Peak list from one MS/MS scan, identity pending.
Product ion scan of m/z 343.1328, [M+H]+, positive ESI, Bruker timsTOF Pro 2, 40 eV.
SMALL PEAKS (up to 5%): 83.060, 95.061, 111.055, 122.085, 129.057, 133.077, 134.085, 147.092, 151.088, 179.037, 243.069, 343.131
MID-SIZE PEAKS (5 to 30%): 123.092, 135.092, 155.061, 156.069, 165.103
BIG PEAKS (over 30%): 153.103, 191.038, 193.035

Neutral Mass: 342.1247
Fragments: 191.038 C10H8ClN2+; 165.103 C9H13N2O+; 156.069 C10H8N2+; 155.061 C10H7N2+; 153.103 C8H13N2O+; 135.092 C8H11N2+; 123.092 C7H11N2+; 122.085 C7H10N2+
Formula: C18H19ClN4O
Rdbe: 11
Smiles: Cn1ccnc1C1OCCC1CNc1ccnc2ccc(Cl)cc12
